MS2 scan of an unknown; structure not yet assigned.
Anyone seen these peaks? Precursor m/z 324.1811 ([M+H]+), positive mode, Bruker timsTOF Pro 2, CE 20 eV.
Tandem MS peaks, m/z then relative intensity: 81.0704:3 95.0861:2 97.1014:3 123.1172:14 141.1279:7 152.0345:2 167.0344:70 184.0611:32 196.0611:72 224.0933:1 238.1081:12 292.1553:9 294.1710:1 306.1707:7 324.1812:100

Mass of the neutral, [M+H]+ basis: 324.1811 - 1.0073 = 323.1738 Da
My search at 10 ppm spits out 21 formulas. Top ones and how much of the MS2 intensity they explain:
C10H25N7O3S -0.4 ppm, 17%
C17H25NO5 +1.7 ppm, 100%
C15H27F2NO2S +2.4 ppm, 100%
C12H26ClN5O3 +4.4 ppm, 65%
C11H26N5O4P +4.9 ppm, 17%
Result: C17H25NO5 (+1.7 ppm, RDBE 6). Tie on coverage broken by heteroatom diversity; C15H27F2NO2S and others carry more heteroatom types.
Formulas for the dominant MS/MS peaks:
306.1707 C17H24NO4+, loss of water (H2O)
292.1553 C16H22NO4+, loss of methanol (CH4O)
238.1081 C12H16NO4+, loss of C5H10O
196.0611 C9H10NO4+, loss of C8H16O
184.0611 C8H10NO4+, loss of C9H16O
167.0344 C8H7O4+, loss of C9H19NO
141.1279 C9H17O+, loss of C8H9NO4
123.1172 C9H15+, loss of C8H11NO5
97.1014 C7H13+, loss of C10H13NO5
Answer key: methyl 3-methyl-5-{[2-methyl-2-(oxan-4-yl)propyl]carbamoyl}furan-2-carboxylate (C17H25NO5); SMILES COC(=O)c1oc(C(=O)NCC(C)(C)C2CCOCC2)cc1C
